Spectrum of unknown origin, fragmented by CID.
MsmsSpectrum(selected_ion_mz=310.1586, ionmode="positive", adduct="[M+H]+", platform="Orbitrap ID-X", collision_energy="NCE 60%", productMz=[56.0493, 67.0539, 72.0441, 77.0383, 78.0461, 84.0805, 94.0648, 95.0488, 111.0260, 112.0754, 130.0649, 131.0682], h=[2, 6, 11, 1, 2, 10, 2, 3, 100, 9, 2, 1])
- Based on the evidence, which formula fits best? C15H23N3O2S
- Candidate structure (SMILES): C1CN(C(=O)N(C)C)CCC1C(=O)NCc1ccc(C)s1
